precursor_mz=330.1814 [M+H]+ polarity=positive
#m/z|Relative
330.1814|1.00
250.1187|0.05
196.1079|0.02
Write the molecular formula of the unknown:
C18H23N3O3
PRECURSOR_FORMULA:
C18H24N3O3+
Identify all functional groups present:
carboxylic acid, amide, pyrrolidine, imidazole
Tentative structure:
Cn1cncc1C1CN(C(=O)C2CC3C=CC2CC3)CC1C(=O)O
Which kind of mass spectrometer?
Orbitrap ID-X
Which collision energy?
NCE 20
